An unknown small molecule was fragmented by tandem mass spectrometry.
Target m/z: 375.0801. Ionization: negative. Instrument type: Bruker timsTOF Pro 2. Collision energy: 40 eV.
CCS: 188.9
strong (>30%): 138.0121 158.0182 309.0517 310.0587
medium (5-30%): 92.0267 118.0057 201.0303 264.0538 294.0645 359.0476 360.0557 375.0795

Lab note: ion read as [M-H]-, so M = 375.0801 + 1.0073 = 376.0874 Da.
We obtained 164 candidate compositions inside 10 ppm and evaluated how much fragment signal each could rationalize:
C17H20F3O2PS 0.0 ppm, 100%
C9H16F3N6O5P +0.5 ppm, 100%
C18H14F2N2O5 +0.8 ppm, 100%
C11H14F2N8O3S -1.0 ppm, 100%
C16H16F4N2O2S +1.4 ppm, 100%
Tie-break: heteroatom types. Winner C18H14F2N2O5 (+0.8 ppm, RDBE 12); runner-up C17H20F3O2PS needs more element kinds.
Here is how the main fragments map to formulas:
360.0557 C17H10F2N2O5-, loss of a methyl radical (CH3)
359.0476 C17H9F2N2O5-, loss of CH4
310.0587 C16H10N2O5-, loss of C2H3F2
309.0517 C16H9N2O5-, loss of C2H4F2
294.0645 C16H10N2O4-, loss of C2H3F2O
264.0538 C15H8N2O3-, loss of C3H5F2O2
201.0303 C10H5N2O3-, loss of C8H8F2O2
158.0182 C7H4F2O2-, loss of C11H9N2O3
138.0121 C7H3FO2-, loss of C11H10FN2O3
Fragments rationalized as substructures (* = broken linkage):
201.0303 *C(=O)Nc1ccc2c(c1)C(=O)N(C)C2=O
158.0182 *Oc1cc(*)ccc1OC(F)F
Match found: C18H14F2N2O5 / COc1cc(C(=O)Nc2ccc3c(c2)C(=O)N(C)C3=O)ccc1OC(F)F
